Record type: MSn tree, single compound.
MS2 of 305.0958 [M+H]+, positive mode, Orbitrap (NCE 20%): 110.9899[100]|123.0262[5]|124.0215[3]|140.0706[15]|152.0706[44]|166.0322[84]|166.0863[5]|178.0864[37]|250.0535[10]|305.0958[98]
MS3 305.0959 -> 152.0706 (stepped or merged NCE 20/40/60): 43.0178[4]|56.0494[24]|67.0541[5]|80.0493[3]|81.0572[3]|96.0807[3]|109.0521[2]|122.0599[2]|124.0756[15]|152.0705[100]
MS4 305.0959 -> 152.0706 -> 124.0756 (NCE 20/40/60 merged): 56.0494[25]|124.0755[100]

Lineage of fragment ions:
C15H17N2O3S+ -(C7H7NOS)-> C8H10NO2+ -(CO)-> C7H10NO+
Question: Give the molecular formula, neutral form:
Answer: C15H16N2O3S
Question: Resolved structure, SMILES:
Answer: c1(C(=O)N2CC(Oc3cc(C)n(C)c(=O)c3)C2)cccs1
